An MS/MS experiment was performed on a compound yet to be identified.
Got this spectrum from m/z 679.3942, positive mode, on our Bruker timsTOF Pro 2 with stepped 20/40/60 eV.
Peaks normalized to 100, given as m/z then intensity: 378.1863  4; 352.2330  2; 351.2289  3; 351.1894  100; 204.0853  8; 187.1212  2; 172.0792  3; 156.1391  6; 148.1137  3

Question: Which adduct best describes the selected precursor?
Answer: [2M+Na]+
Question: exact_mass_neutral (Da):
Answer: 328.2012
Question: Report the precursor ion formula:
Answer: C34H48N12NaO2+
Question: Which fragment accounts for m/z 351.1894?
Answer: C17H24N6NaO+
Question: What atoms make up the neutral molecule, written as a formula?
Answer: C17H24N6O
Question: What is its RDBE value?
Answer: 9
Question: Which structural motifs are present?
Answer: aniline nitrogen; urea; benzene ring
Question: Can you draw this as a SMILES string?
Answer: CCCNc1ccc(CNC(=O)NC2CCCn3ncnc32)cc1
